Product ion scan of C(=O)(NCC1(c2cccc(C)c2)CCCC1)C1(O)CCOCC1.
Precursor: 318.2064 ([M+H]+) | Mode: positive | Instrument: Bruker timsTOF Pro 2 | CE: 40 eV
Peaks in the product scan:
70.0655 : 2.2; 77.0382 : 2.1; 79.0547 : 4.5; 81.0702 : 8.2; 83.0492 : 2.1; 98.0603 : 80.0; 103.0543 : 2.4; 105.0703 : 100.0; 131.0851 : 3.3; 173.1331 : 2.6; 270.1858 : 5.5
